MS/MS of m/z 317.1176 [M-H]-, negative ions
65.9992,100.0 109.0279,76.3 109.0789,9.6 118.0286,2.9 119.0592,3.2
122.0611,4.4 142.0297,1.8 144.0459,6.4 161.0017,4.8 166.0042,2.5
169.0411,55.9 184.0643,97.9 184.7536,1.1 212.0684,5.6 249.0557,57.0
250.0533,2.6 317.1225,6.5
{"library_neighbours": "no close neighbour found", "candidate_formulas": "C9H18F4N6S (-0.3 ppm), C16H19ClN4O (+0.4 ppm), C19H20F2S (-1.6 ppm), C14H24ClN2O2P (-4.8 ppm), C9H22N2O10 (-8.1 ppm); 58 CHNOPSFCl formulas within 10 ppm", "formula": "C16H19ClN4O", "groups": "amide; benzene ring; aryl chloride", "smiles": "c1(Cl)ccccc1CN(C(=O)c1n[nH]nc1C)C1CCCC1", "name": "N-[(2-chlorophenyl)methyl]-N-cyclopentyl-5-methyl-2H-1,2,3-triazole-4-carboxamide", "instrument": "Bruker timsTOF Pro 2", "collision_energy": "40 eV", "ccs": "180.5"}
